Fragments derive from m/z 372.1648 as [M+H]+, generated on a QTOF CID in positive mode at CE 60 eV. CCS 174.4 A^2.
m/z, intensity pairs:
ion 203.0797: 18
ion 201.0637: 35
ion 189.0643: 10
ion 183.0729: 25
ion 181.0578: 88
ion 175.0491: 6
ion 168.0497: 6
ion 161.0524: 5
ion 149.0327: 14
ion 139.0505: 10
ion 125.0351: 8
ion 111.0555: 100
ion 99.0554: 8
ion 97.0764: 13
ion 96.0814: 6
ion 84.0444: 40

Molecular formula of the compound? C16H20F3N5O2
Does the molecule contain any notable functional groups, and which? amide; tertiary amine; imidazole; trifluoromethyl
Proposed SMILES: Cc1cc(NC(=O)CN(C)CC2CCc3nc(C(F)(F)F)cn3C2)no1
